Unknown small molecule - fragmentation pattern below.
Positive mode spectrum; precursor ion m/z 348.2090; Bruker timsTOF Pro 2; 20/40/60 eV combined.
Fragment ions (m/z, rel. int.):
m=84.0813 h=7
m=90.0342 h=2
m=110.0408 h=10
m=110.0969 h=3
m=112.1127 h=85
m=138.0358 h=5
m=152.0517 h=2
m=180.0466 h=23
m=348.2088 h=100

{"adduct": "[M+H]+", "neutral_mass": "347.2009", "fragments": "180.0466 C9H7FNO2+, 112.1127 C7H14N+, 110.0408 C6H5FN+", "formula": "C19H26FN3O2", "rdbe": "8", "groups": "amide, tertiary amine, benzene ring, piperidine, aryl fluoride", "smiles": "CCN1CCC(N(C(=O)c2ccc(F)c(NC(C)=O)c2)C2CC2)CC1"}
